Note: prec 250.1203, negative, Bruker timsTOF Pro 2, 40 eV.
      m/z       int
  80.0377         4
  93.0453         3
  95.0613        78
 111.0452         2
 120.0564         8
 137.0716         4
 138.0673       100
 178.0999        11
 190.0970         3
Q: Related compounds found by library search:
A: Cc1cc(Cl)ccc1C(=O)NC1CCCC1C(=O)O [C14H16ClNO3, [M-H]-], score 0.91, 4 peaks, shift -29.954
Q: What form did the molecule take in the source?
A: [M-H]-
Q: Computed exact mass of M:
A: 251.1270
Q: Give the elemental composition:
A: C12H17N3O3
Q: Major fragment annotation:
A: 178.0999 C9H12N3O-, 138.0673 C6H8N3O-, 95.0613 C5H7N2-
Q: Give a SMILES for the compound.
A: c1(C(=O)NC2(CC(=O)O)CCC2)cc(CC)[nH]n1
